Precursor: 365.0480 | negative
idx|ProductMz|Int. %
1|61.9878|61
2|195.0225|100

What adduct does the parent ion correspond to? [M+Cl]-. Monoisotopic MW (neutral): 330.0787. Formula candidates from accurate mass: C15H14N4O3S (-0.2 ppm), C7H15F5N4O3S (+0.3 ppm), C18H10F4N2 (+1.8 ppm), C16H7FN8 (+2.5 ppm), C12H15FN4O4S (-3.7 ppm); 40 CHNOPSFCl formulas within 5 ppm. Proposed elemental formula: C15H14N4O3S. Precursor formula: C15H14ClN4O3S-. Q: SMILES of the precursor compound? Cn1c(=O)c2cc(C(=O)NCc3cccnc3)sc2n(C)c1=O. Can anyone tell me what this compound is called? 1,3-dimethyl-2,4-dioxo-N-(pyridin-3-ylmethyl)-1,2,3,4-tetrahydrothieno[2,3-d]pyrimidine-6-carboxamide. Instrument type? Orbitrap ID-X. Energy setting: NCE 60%.
